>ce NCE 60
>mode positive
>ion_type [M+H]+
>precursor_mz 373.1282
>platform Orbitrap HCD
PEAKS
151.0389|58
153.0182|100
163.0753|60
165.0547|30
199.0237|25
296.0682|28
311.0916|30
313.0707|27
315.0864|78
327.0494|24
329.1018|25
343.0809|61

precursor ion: C20H21O7+
formula: C20H20O7
class: Flavonoids / O-methylated flavonoids
np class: Shikimates and Phenylpropanoids > Flavonoids
groups: methoxy, benzene ring
smiles: c1cc(OC)c(OC)cc1-c1cc(=O)c2c(OC)c(OC)c(OC)cc2o1
name: Sinensetin
reported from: Citrus reticulata, Citrus deliciosa, Orthosiphon grandiflorus, among others
